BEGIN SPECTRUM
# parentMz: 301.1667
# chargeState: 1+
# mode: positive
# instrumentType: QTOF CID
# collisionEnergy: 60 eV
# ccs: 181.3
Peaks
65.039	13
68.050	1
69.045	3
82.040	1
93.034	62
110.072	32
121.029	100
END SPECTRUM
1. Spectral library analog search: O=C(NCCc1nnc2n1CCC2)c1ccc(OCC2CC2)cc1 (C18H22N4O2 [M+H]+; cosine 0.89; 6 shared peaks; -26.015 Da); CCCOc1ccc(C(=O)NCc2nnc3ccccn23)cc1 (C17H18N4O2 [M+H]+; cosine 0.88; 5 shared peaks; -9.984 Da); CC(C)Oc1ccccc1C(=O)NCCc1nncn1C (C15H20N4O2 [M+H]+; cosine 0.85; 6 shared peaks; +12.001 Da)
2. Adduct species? [M+H]+
3. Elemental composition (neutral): C16H20N4O2
4. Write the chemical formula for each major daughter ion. 121.029 C7H5O2+, 110.072 C5H8N3+, 93.034 C6H5O+
5. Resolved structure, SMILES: Cn1cnnc1CCNC(=O)c1ccc(OCC2CC2)cc1
